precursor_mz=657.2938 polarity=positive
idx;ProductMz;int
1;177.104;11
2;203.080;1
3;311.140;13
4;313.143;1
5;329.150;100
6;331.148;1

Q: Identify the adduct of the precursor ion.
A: [2M+H]+
Q: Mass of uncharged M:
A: 328.1423
Q: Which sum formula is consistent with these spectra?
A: C18H20N2O4
Q: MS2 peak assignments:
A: 329.150 C18H21N2O4+; 311.140 C18H19N2O3+; 177.104 C10H13N2O+
Q: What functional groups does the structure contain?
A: carboxylic acid; amide; benzene ring
Q: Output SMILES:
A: CC(C)c1nc2cc(NC(=O)C3CC=CCC3C(=O)O)ccc2o1
Q: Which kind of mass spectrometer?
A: Bruker timsTOF Pro 2
Q: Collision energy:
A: 40 eV
Q: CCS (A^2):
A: 246.3
